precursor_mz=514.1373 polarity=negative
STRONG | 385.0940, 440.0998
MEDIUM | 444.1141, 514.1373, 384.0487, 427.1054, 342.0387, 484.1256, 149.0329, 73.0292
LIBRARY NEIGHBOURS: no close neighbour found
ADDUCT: [M-H]-
CANDIDATE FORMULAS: C19H32ClF5NO3PS (-0.7 ppm), C21H24F3N5O5S (-0.9 ppm), C23H28ClF2N3O4S (-2.2 ppm), C15H23F2N7O11 (+4.3 ppm); 222 CHNOPSFCl formulas within 5 ppm
FORMULA: C21H24F3N5O5S
FRAGMENTS: 484.1256 C20H21F3N5O4S-, 444.1141 C20H19FN5O4S-, 427.1054 C18H18F3N4O3S-, 149.0329 C5H4F3N2-, 73.0292 C3H5O2-
GROUPS: amide, alcohol, thiophene, pyrazole, pyrimidine, trifluoromethyl
SMILES: Cc1[nH]nc(C(F)(F)F)c1Cc1sc2c(c1C(=O)N1CC(C)(O)CO1)c(=O)n(C)c(=O)n2C(C)C
INSTRUMENT: Orbitrap ID-X
COLLISION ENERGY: NCE 30
